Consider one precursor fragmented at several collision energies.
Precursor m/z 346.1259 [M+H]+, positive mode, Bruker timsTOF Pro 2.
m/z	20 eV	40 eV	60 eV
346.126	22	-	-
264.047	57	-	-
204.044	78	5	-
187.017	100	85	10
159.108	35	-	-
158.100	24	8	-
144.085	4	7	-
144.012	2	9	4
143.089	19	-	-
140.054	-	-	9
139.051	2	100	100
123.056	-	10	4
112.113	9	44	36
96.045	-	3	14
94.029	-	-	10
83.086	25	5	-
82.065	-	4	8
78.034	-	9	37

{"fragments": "264.047 C8H14N3O3S2+; 204.044 C6H10N3O3S+; 187.017 C6H7N2O3S+; 159.108 C8H17NS+; 158.100 C8H16NS+; 143.089 C8H15S+; 123.056 C6H7N2O+; 112.113 C7H14N+", "formula": "C14H23N3O3S2", "smiles": "C(N)(=O)c1cc(S(=O)(=O)N2CCSC(CC)(CC)C2)cn1C"}
